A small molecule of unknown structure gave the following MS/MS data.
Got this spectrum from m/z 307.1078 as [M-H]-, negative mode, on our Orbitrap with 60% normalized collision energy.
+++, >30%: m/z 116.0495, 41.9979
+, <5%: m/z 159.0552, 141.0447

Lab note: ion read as [M-H]-, so M = 307.1078 + 1.0073 = 308.1151 Da.
Candidates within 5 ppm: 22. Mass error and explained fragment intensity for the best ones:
C12H17N6O2P +0.1 ppm, 100%
C13H17ClN6O -0.5 ppm, 100%
C18H16N2O3 -3.3 ppm, 100%
Result: C18H16N2O3 (-3.3 ppm, RDBE 12). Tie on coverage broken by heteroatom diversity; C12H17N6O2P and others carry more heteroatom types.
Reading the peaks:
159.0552 C9H7N2O-, loss of C9H8O2
141.0447 C9H5N2-, loss of C9H10O3
116.0495 C8H6N-, loss of C10H9NO3
41.9979 CNO-, loss of C17H15NO2; cyanate
Substructure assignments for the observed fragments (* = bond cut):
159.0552 *NC(=O)c1cc2ccccc2[nH]1
116.0495 *c1cc2ccccc2[nH]1
Identified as 1H-indole-2-carboxylic acid L-phenylalanine (C18H16N2O3); SMILES: O=C(NC(Cc1ccccc1)C(=O)O)c1cc2ccccc2[nH]1
